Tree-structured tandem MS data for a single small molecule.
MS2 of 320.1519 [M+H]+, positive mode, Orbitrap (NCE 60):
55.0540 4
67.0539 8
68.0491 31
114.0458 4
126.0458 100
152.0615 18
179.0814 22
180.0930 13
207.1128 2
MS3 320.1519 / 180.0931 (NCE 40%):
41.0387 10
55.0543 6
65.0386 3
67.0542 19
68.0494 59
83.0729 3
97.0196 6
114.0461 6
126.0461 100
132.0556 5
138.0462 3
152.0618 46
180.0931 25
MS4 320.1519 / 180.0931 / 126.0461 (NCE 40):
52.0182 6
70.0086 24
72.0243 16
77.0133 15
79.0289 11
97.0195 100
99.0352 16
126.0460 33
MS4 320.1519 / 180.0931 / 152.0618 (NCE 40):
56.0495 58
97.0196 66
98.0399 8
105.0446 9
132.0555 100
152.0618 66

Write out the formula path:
C15H19FN5O2+, minus C6H8N2O2 gives C9H11FN3+, minus C4H6 gives C5H5FN3+
C15H19FN5O2+, minus C6H8N2O2 gives C9H11FN3+, minus C2H4 gives C7H7FN3+
FORMULA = C15H18FN5O2
SMILES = O=C1CN(C2CCN(c3ncncc3F)CC2)C(=O)N1C1CC1
